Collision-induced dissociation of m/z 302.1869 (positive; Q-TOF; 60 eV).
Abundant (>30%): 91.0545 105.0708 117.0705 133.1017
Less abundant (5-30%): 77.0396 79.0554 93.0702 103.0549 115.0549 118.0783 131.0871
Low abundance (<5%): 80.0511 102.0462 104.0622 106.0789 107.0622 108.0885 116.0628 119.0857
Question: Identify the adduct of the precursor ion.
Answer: [M+H]+
Question: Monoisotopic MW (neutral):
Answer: 301.1790
Question: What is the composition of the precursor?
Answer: C17H24N3O2+
Question: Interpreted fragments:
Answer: 133.1017 C10H13+; 105.0708 C8H9+; 91.0545 C7H7+
Question: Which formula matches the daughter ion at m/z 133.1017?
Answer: C10H13+
Question: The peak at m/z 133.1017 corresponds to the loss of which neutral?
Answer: C7H11N3O2
Question: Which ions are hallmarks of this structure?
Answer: 91.0545 = benzyl/tropylium, 77.0396 = phenyl
Question: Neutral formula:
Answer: C17H23N3O2
Question: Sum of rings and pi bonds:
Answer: 8
Question: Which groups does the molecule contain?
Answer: lactam; tertiary amine; benzene ring; piperazine
Question: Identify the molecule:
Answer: 8-[(2,4,5-trimethylphenyl)methyl]-octahydro-1H-[1,4]diazino[1,2-a]pyrazine-3,4-dione
Question: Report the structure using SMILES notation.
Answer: Cc1cc(C)c(CN2CCN3C(=O)C(=O)NCC3C2)cc1C
